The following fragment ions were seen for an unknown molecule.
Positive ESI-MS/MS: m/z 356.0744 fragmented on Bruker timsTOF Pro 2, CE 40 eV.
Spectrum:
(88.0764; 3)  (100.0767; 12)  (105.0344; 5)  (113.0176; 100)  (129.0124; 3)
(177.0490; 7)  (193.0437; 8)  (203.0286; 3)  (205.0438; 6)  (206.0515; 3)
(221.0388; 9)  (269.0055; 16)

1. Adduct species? [M+H]+
2. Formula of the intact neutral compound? C14H17N3O4S2
3. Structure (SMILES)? Cc1nnc(COc2ccccc2S(=O)(=O)N2CC(CO)C2)s1
